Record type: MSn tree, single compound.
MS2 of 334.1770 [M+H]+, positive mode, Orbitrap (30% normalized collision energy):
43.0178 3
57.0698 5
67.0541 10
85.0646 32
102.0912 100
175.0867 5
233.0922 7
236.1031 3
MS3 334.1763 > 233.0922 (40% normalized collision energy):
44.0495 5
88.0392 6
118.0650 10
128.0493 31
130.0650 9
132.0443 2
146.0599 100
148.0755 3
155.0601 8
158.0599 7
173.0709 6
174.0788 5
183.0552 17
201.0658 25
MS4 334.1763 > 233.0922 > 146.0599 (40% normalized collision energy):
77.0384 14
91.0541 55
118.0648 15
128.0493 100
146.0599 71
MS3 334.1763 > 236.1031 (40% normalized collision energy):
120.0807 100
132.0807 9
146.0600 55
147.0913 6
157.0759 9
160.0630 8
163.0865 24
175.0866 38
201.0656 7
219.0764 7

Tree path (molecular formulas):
C17H24N3O4+ -(C5H11NO)-> C12H13N2O3+ -(C3H5NO2)-> C9H8NO+
C17H24N3O4+ -(C6H10O)-> C11H14N3O3+
Question: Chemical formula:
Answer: C17H23N3O4
Question: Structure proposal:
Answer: C1CN(C(=O)OC)Cc2cc(NC(=O)NC3CCOCC3)ccc21
